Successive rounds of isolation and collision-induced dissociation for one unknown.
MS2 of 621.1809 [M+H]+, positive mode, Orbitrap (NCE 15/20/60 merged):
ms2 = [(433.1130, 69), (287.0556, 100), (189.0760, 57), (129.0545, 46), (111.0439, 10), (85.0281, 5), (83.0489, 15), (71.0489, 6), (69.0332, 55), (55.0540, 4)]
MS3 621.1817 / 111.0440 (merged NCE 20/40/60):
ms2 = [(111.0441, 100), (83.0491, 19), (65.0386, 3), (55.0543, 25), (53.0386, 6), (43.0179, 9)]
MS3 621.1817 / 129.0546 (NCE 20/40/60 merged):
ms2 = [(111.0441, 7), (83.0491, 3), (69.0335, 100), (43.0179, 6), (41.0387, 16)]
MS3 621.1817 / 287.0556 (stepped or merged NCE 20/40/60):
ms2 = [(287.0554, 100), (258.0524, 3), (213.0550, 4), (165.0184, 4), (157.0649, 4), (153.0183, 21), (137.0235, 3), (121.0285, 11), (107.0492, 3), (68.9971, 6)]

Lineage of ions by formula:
C29H33O15+, minus C23H26O13 gives C6H7O2+
C29H33O15+, minus C23H24O12 gives C6H9O3+
C29H33O15+, minus C14H22O9 gives C15H11O6+
Q: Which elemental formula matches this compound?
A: C29H32O15
Q: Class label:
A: Phenylpropanoids and polyketides > Flavonoids > Flavonoid glycosides
Q: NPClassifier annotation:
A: Shikimates and Phenylpropanoids; Flavonoids; Flavonols
Q: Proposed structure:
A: CC(=O)OC1C(C)OC(Oc2c(-c3ccc(O)cc3)oc3cc(OC4OC(C)C(O)C(O)C4O)cc(O)c3c2=O)C(O)C1O
